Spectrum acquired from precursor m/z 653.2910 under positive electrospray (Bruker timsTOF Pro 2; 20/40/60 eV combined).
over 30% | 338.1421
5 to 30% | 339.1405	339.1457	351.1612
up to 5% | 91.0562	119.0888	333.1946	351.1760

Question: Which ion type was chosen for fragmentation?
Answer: [2M+Na]+
Question: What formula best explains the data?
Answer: C16H21N5S
Question: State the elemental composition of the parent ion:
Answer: C32H42N10NaS2+
Question: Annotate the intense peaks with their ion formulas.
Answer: 338.1421 C16H21N5NaS+
Question: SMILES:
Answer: Cc1cc(Sc2nnc(C(C)C)n2C2CC2)nc(C2CC2)n1
